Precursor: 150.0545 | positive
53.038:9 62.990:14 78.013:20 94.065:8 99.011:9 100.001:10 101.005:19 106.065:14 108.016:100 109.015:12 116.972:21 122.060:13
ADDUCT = [M+H-H2O]+
NEUTRAL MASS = 167.0582
FORMULA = C8H9NO3
GROUPS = carboxylic acid; pyridine
SMILES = Cc1cc(=O)c(C(=O)O)cn1C
INSTRUMENT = Orbitrap ID-X
COLLISION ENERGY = NCE 30%
